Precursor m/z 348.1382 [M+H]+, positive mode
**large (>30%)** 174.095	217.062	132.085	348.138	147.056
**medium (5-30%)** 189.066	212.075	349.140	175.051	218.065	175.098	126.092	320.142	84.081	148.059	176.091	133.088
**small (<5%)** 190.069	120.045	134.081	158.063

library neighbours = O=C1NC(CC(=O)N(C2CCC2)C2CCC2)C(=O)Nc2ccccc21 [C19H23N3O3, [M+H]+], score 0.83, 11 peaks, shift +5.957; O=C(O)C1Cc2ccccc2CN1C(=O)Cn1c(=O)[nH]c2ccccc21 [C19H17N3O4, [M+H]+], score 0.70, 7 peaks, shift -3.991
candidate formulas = C17H21N3O3S (+1.6 ppm), C14H20ClF2N5O (-4.4 ppm), C10H22FN3O9 (-8.9 ppm), C13H23ClN5O2P (+9.0 ppm); 72 CHNOPSFCl formulas within 10 ppm
formula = C17H21N3O3S
precursor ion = C17H22N3O3S+
fragments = 217.062 C11H9N2O3+; 212.075 C10H14NO2S+; 189.066 C10H9N2O2+; 175.051 C9H7N2O2+; 174.095 C8H16NOS+; 147.056 C8H7N2O+; 132.085 C6H14NS+; 126.092 C7H12NO+
diagnostic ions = 84.081 = tetrahydropyridinium (piperidine type)
smiles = C1CC(SC)CCN1C(=O)CC1NC(=O)c2ccccc2NC1=O
instrument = Bruker timsTOF Pro 2
collision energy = 20 eV
ccs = 178.5
